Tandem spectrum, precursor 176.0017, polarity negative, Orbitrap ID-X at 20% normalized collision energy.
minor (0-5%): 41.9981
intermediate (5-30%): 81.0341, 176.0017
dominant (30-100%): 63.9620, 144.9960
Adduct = [M-H]-
Formula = C5H7NO4S
Smiles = Cc1ccc(S(=O)(=O)NO)o1
Name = Cimlanod
